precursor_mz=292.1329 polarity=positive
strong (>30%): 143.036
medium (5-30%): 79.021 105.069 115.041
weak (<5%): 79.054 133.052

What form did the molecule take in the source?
[M+H-H2O]+
Proposed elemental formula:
C19H19NO3
Peak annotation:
143.036 C9H5NO+, 115.041 C8H5N+, 105.069 C8H9+
Identify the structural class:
Indolecarboxylic acids and derivatives
Structure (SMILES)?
Cc1ccc(C)c(OCCn2cc(C(=O)O)c3ccccc32)c1
Instrument:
Orbitrap ID-X
CE:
NCE 60%
